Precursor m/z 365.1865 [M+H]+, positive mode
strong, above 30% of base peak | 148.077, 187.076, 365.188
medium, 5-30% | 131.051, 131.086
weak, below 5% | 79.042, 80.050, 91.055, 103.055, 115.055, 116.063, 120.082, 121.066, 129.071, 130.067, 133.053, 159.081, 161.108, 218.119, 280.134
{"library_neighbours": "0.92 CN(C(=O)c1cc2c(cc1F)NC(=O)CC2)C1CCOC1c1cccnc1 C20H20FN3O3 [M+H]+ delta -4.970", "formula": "C22H24N2O3", "precursor_ion": "C22H25N2O3+", "fragments": "187.076 C12H11O2+; 148.077 C9H10NO+; 131.086 C10H11+; 131.051 C9H7O+; 130.067 C9H8N+", "rdbe": "12", "smiles": "Cc1ccc(C)c2c(C)c(C(=O)N(C)C3CCOC3c3cccnc3)oc12", "instrument": "Bruker timsTOF Pro 2", "collision_energy": "stepped 20/40/60 eV", "ccs": "195.2"}
